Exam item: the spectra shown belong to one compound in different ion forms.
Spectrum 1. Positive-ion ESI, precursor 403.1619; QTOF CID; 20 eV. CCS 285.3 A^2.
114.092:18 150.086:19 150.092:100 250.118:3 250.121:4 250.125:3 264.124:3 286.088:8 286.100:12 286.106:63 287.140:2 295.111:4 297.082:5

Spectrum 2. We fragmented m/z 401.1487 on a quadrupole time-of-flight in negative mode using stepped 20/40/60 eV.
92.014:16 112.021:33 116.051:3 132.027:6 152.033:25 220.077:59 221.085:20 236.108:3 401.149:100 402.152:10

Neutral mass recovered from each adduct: 402.1546 from 403.1619 as [M+H]+; 402.1560 from 401.1487 as [M-H]-.
- Determine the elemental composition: C22H21F3N2O2
- Annotated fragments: from the [M-H]- precursor, 221.085 C15H11NO-, 220.077 C15H10NO-, 152.033 C5H5F3NO-, 132.027 C5H4F2NO-, 112.021 C5H3FNO-
- Structural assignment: c1[nH]c2ccccc2c1C(CNC(=O)C1CC1C(F)(F)F)c1ccc(OC)cc1
